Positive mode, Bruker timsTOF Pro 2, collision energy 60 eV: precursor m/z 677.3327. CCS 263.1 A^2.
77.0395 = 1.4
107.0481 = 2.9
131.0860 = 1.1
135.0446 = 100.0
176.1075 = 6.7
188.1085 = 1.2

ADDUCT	[2M+H]+
FORMULA	C20H22N2O3
SMILES	Cc1c(O)cccc1C(=O)NCC1CC(=O)N(C)C1c1ccccc1
